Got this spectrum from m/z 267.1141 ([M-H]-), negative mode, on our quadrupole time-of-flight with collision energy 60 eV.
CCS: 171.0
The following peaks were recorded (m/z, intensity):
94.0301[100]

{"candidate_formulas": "C16H16N2O2 (+0.7 ppm), C10H22Cl2N4 (-2.9 ppm), C11H22FO4P (-9.7 ppm); 21 CHNOPSFCl formulas within 10 ppm", "formula": "C16H16N2O2", "fragments": "94.0301 C5H4NO-", "groups": "amide; benzene ring; pyridine", "smiles": "O=C(NCC1CC1)c1cccc(Oc2ccncc2)c1"}
